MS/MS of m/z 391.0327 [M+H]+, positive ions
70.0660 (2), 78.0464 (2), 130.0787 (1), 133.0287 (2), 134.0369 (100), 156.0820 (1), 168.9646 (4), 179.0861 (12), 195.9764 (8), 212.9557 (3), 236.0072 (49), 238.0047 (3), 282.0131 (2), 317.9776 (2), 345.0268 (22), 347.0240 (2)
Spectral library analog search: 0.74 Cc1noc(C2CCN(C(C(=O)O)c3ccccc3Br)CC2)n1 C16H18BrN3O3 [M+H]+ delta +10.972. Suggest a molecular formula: C14H19BrN2O4S. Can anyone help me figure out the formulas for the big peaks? 345.0268 C13H18BrN2O2S+; 236.0072 C11H11BrN+; 195.9764 C8H7BrN+; 168.9646 C7H6Br+; 134.0369 C8H6O2+. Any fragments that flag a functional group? 70.0660 = pyrrolinium (proline/pyrrolidine immonium). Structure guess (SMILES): CCNS(=O)(=O)C1CCN(C(C(=O)O)c2ccccc2Br)C1. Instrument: Bruker timsTOF Pro 2. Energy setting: 40 eV. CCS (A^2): 173.7.
